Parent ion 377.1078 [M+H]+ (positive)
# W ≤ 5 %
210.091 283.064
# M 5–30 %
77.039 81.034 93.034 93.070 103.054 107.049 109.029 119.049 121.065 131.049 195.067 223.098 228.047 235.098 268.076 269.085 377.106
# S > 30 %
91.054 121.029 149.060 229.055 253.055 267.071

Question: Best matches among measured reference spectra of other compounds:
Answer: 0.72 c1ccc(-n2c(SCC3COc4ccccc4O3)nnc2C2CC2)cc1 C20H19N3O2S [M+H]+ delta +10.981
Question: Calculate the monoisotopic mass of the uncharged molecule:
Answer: 376.0994
Question: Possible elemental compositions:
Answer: C13H22F2O8S (+0.5 ppm), C16H24O6S2 (-2.4 ppm), C20H16N4O2S (+3.0 ppm), C15H17ClN8S (+5.3 ppm), C15H22ClF4O2P (+6.2 ppm); 147 CHNOPSFCl formulas within 10 ppm
Question: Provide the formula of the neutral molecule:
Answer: C20H16N4O2S
Question: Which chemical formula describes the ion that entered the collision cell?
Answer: C20H17N4O2S+
Question: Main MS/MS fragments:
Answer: 267.071 C14H11N4S+, 253.055 C13H9N4S+, 229.055 C11H9N4S+, 149.060 C9H9O2+, 121.029 C7H5O2+
Question: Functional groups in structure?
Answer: thioether, benzene ring, pyrazole, pyrimidine
Question: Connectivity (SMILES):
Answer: c1ccc(-n2ncc3c(SCC4COc5ccccc5O4)ncnc32)cc1
Question: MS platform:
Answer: Bruker timsTOF Pro 2
Question: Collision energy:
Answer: 40 eV
Question: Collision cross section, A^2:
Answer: 187.1
